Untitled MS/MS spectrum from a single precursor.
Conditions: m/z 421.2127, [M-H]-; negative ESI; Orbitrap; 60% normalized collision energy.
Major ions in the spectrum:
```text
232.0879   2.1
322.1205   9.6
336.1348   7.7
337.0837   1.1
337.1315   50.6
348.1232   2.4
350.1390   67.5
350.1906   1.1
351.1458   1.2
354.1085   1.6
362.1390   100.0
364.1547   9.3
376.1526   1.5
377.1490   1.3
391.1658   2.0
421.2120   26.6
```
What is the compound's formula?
C26H26N6
Molecular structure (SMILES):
Cc1ccc(-c2nc3ccc(-c4nc5ccc(N6CCN(C)CC6)cc5[nH]4)cc3[nH]2)cc1
